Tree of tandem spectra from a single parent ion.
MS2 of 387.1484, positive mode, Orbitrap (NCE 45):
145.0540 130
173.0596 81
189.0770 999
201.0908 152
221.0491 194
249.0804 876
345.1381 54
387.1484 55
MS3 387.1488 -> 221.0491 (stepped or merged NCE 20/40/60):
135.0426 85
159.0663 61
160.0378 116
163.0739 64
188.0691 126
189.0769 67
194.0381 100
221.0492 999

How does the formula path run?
C19H23N4O3S+ -(C10H14O2)-> C9H9N4OS+
adduct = [M+H]+
formula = C19H22N4O3S
smiles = CCOc1cc(C2C3=C(CCCC3=O)Nc3nc(SCC)nn32)ccc1O
